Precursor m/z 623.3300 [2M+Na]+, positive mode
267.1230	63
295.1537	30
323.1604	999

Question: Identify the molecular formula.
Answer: C15H20N6O
Question: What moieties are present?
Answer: amide; pyrrolidine; pyrazole
Question: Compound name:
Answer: 1-[(2S)-2-[(4-cyclopropyl-1H-1,2,3-triazol-1-yl)methyl]pyrrolidin-1-yl]-2-(1H-pyrazol-5-yl)ethan-1-one
Question: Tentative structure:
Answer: O=C(Cc1ccn[nH]1)N1CCCC1Cn1cc(C2CC2)nn1
Question: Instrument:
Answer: Bruker timsTOF Pro 2
Question: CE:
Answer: 20/40/60 eV combined
Question: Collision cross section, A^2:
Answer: 236.8
